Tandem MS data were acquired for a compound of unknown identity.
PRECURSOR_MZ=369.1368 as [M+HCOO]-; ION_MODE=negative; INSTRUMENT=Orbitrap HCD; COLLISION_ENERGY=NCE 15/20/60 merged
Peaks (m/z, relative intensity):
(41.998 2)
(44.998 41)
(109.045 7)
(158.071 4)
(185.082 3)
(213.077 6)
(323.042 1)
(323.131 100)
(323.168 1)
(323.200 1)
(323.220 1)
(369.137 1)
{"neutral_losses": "CH2O2 (formic acid from the adduct) to 323.131", "formula": "C18H17FN4O", "smiles": "Cn1nccc1-c1cncc(CNC(=O)Cc2ccc(F)cc2)c1"}
